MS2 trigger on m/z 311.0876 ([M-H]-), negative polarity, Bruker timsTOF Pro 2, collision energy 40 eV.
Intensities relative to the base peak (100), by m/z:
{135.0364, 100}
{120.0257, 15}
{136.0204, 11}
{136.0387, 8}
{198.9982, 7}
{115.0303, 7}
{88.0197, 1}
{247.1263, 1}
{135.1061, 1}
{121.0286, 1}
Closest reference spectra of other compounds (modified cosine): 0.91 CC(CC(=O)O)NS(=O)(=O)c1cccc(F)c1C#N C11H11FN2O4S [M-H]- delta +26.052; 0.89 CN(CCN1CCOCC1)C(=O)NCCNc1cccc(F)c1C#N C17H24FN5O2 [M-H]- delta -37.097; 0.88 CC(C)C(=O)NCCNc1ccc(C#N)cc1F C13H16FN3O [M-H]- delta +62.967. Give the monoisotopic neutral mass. 312.0944. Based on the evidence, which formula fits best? C14H17FN2O3S. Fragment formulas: 198.9982 C7H4FN2O2S-, 120.0257 C7H3FN-. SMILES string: CC1(CO)CCCC1NS(=O)(=O)c1cccc(F)c1C#N.
